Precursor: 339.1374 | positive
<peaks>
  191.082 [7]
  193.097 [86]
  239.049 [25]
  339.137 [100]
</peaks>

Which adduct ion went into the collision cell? [M+H]+
Molecular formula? C16H22N2O4S
Fragment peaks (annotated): 239.049 C10H11N2O3S+, 193.097 C10H13N2O2+, 191.082 C10H11N2O2+
What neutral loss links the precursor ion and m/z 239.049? C6H12O
What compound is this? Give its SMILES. CN1CCOc2ccc(NS(=O)(=O)C3CCCCC3)cc2C1=O
MS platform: Orbitrap ID-X
Which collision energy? 20% (normalized)
